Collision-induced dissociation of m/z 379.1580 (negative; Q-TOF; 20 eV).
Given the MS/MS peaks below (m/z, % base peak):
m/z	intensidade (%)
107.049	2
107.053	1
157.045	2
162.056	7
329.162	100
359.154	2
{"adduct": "[M-H]-", "neutral_mass": "380.1660", "formula": "C18H22F2N4O3", "precursor_ion": "C18H21F2N4O3-", "fragments": "329.162 C17H21N4O3-, 162.056 C9H8NO2-", "smiles": "Cc1noc(C2CCN(C(=O)NCCc3ccccc3OC(F)F)CC2)n1"}
